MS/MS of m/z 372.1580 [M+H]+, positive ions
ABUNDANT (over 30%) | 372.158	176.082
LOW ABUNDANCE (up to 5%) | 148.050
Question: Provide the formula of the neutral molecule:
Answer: C19H22ClN5O
Question: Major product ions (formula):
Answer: 176.082 C9H10N3O+
Question: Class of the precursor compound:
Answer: Organoheterocyclic compounds > Diazinanes > Piperazines
Question: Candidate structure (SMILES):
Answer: c1cccn2c(=O)n(CCCN3CCN(c4cccc(Cl)c4)CC3)nc12
Question: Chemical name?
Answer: trazodone
Question: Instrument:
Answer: Orbitrap ID-X
Question: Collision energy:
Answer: NCE 20
